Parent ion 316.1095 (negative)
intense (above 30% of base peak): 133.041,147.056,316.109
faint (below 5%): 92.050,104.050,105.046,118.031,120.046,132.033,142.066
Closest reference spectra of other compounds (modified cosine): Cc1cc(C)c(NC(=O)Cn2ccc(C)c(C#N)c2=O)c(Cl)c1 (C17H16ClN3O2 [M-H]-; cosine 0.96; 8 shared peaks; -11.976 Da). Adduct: [M-H]-. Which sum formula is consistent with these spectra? C19H15N3O2. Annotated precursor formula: C19H14N3O2-. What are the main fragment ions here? 147.056 C8H7N2O-; 133.041 C7H5N2O-; 105.046 C6H5N2-. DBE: 14. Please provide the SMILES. Cc1ccn(CC(=O)Nc2cccc3ccccc23)c(=O)c1C#N. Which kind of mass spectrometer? Bruker timsTOF Pro 2. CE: 20/40/60 eV combined. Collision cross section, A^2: 179.4.
